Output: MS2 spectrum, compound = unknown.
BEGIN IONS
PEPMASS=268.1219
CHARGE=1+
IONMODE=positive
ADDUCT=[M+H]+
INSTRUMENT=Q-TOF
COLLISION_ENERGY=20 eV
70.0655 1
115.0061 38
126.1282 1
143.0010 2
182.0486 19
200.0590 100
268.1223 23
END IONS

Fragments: 200.0590 C8H11ClN3O+, 182.0486 C8H9ClN3+, 115.0061 C4H4ClN2+
Formula: C13H18ClN3O
Groups: amide, pyrazole, aryl chloride
Smiles: O=C(Cn1cc(Cl)cn1)N(C1CCCC1)C1CC1
Name: 2-(4-chloro-1H-pyrazol-1-yl)-N-cyclopentyl-N-cyclopropylacetamide
